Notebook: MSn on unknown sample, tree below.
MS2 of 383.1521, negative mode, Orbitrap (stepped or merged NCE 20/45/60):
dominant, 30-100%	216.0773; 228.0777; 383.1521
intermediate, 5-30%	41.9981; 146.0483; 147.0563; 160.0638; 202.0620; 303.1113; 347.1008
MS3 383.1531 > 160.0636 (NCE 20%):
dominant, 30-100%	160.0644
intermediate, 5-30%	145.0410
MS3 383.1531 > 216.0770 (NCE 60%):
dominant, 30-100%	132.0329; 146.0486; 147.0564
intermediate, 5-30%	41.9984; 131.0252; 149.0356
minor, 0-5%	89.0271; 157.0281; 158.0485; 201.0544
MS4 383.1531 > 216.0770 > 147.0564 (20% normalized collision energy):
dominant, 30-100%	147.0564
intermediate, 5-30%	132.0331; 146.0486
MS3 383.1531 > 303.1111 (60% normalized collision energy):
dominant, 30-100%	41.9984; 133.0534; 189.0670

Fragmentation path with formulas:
C20H20FN4O3- -(C11H12FN2O2)-> C9H8N2O-
C20H20FN4O3- -(C9H10FNO)-> C11H10N3O2- -(C3H3NO)-> C8H7N2O-
Q: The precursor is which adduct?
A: [M-H]-
Q: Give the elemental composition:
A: C20H21FN4O3
Q: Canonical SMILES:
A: COc1cc(F)ccc1N1CCN(C(=O)c2ccc3[nH]c(=O)n(C)c3c2)CC1
Q: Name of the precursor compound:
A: 6-[4-(4-fluoro-2-methoxyphenyl)piperazine-1-carbonyl]-1-methyl-2,3-dihydro-1H-1,3-benzodiazol-2-one
